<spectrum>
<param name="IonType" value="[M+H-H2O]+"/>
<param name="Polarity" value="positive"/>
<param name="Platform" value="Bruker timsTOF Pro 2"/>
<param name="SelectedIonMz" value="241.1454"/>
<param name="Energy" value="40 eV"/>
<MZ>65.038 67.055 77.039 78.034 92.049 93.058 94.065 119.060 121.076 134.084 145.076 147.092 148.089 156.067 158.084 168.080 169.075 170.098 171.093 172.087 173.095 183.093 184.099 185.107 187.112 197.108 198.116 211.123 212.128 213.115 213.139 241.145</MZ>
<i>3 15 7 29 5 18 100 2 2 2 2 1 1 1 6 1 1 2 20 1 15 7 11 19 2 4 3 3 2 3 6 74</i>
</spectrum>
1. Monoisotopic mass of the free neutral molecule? 258.1481
2. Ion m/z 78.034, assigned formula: C5H4N+
3. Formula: C14H18N4O
4. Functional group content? amide; pyrazole
5. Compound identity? N-[2-(1H-pyrrol-1-yl)ethyl]-4,5,6,7-tetrahydro-2H-indazole-3-carboxamide
6. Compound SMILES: O=C(NCCn1cccc1)c1[nH]nc2c1CCCC2
